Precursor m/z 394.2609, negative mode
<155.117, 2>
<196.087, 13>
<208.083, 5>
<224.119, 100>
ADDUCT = [M-H]-
CANDIDATE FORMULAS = C23H41NS2 (+0.3 ppm), C23H33N5O (-0.8 ppm), C18H33F4N5 (+2.4 ppm), C23H38FNOS (+6.0 ppm); 26 CHNOPSFCl formulas within 10 ppm
FORMULA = C23H33N5O
FRAGMENTS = 224.119 C14H14N3-; 196.087 C12H10N3-
SMILES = Cc1nc2c3ccccc3nn2c(C)c1CCC(=O)NCCN(C(C)C)C(C)C
INSTRUMENT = Bruker timsTOF Pro 2
COLLISION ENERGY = 40 eV
CCS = 191.5
